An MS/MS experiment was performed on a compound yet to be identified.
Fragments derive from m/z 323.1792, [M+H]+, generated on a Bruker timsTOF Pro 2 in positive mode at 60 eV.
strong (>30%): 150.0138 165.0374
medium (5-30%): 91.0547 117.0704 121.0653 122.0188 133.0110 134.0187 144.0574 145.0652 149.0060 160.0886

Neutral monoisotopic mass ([M+H]+): 323.1792 - 1.0073 = 322.1719 Da
Entry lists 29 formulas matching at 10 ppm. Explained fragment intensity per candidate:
C17H26N2O2S +1.3 ppm, 100%
C22H23FO -4.3 ppm, 27%
C10H23FN8OS +6.1 ppm, 69%
Result: C17H26N2O2S explains the most MS/MS signal at +1.3 ppm, RDBE 6.
Assigned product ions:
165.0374 C9H9OS+, loss of C8H18N2O
150.0138 C8H6OS+, loss of C9H21N2O
145.0652 C10H9O+, loss of C7H18N2OS
134.0187 C8H6S+, loss of C9H21N2O2
133.0110 C8H5S+, loss of C9H22N2O2
122.0188 C7H6S+, loss of C10H21N2O2
121.0653 C8H9O+, loss of C9H18N2OS
Parts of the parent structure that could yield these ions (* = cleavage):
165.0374 *CCSc1ccc(OC)cc1*
150.0138 *CSc1ccc(OC)cc1*
The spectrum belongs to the C17H26N2O2S compound CNC(=O)C(C)(C)CNC1CCCSc2ccc(OC)cc21.
